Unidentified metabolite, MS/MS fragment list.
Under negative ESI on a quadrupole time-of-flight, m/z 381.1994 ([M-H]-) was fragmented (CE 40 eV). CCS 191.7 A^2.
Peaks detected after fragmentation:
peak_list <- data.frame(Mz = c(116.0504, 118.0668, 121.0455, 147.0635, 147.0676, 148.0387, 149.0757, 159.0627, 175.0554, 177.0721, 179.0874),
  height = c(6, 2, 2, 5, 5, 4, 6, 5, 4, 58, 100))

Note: [M-H]- assumed; M = 381.1994 + 1.0073 = 382.2067 Da.
Formula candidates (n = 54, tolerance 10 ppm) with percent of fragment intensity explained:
C23H27FN2O2 +2.7 ppm, 95%
C23H30N2OS -3.2 ppm, 93%
C13H25F3N8O2 +3.7 ppm, 90%
C11H30N10OS2 +5.6 ppm, 91%
The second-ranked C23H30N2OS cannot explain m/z 147.0635, whereas C23H27FN2O2 assigns it as C10H8F-.
Result: C23H27FN2O2 explains the most MS/MS signal at +2.7 ppm, RDBE 11.
Candidate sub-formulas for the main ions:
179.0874 C11H12FO-, loss of C12H14N2O
177.0721 C11H10FO-, loss of C12H16N2O
159.0627 C11H8F-, loss of C12H18N2O2
147.0635 C10H8F-, loss of C13H18N2O2
116.0504 C8H6N-, loss of C15H20FNO2
The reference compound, CC(CNC(=O)C1(c2ccc(F)cc2)CCOCC1)N1CCc2ccccc21, has the formula C23H27FN2O2.
